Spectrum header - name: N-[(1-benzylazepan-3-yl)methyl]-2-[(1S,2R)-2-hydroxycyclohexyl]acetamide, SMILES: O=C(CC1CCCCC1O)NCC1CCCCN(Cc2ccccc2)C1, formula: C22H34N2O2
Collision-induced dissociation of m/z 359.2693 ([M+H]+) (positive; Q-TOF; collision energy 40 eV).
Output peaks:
HIGH (above 30% of base peak): 91.055 [C7H7+] / 202.159 [C14H20N+]
MID (5-30%): 81.071 [C6H9+] / 95.086 [C7H11+] / 110.097 [C7H12N+] / 112.112 [C7H14N+] / 123.081 [C8H11O+] / 188.144 [C13H18N+] / 219.186 [C14H23N2+] / 341.259 [C22H33N2O+] / 359.270 [C22H35N2O2+]
LOW (below 5%): 79.055 [C6H7+] / 96.081 [C6H10N+] / 107.086 [C8H11+] / 125.097 [C8H13O+] / 127.124 [C7H15N2+] / 200.144 [C14H18N+] / 220.184 [C15H24O+] / 245.166 [C15H21N2O+] / 251.212 [C15H27N2O+]
Ion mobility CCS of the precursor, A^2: 189.1
